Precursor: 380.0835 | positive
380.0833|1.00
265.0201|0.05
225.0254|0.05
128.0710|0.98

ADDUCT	[M+H]+
FORMULA	C17H18ClN3O3S
FRAGMENTS	265.0201 C12H10ClN2OS+; 225.0254 C10H10ClN2S+; 128.0710 C6H10NO2+
GROUPS	carboxylic acid; amide; tertiary amine; benzene ring; pyrrolidine; thiazole; aryl chloride
SMILES	Cc1sc(NC(=O)CN2CCC(C(=O)O)C2)nc1-c1ccc(Cl)cc1
INSTRUMENT	Bruker timsTOF Pro 2
COLLISION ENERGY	20 eV
CCS	190.9
